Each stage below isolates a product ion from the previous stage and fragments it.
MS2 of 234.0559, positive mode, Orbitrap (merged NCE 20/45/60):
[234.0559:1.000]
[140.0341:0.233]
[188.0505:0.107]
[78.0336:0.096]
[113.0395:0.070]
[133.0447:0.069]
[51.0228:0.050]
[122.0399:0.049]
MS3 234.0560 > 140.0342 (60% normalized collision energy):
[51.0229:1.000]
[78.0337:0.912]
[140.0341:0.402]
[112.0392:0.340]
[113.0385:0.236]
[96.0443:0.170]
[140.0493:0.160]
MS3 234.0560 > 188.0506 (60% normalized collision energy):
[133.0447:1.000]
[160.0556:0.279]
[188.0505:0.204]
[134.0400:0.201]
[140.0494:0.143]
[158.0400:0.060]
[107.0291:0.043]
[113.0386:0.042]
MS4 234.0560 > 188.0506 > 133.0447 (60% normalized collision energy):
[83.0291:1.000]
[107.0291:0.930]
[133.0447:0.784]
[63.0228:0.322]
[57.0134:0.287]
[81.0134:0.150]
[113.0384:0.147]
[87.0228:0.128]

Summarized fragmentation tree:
C12H9FNO3+ -(C6H3F)-> C6H6NO3+
C12H9FNO3+ -(CH2O2)-> C11H7FNO+ -(C2HNO)-> C9H6F+
ADDUCT: [M+H]+
FORMULA: C12H8FNO3
SMILES: O=C(O)c1ccc(=O)n(-c2cccc(F)c2)c1
